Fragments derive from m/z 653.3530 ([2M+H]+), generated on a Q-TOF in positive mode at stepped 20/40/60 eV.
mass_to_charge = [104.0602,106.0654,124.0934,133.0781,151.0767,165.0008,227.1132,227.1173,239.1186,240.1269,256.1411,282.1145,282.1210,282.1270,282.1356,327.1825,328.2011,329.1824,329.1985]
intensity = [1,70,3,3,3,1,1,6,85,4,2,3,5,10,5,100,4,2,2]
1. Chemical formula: C18H22N4O2
2. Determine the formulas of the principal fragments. 327.1825 C18H23N4O2+; 239.1186 C15H15N2O+; 106.0654 C7H8N+
3. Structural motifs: amide, urea, benzene ring, pyridine
4. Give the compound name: N-(4-{[(ethylcarbamoyl)amino]methyl}phenyl)-3-(pyridin-3-yl)propanamide
5. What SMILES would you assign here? CCNC(=O)NCc1ccc(NC(=O)CCc2cccnc2)cc1
